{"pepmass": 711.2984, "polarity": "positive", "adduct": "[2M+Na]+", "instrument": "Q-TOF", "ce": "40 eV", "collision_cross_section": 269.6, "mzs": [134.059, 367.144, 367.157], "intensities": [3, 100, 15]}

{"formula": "C19H21FN2O3", "groups": "amide, methoxy, aniline nitrogen, benzene ring, pyrrolidine, aryl fluoride", "smiles": "COc1cc(OC)cc(C(=O)Nc2c(F)cccc2N2CCCC2)c1"}
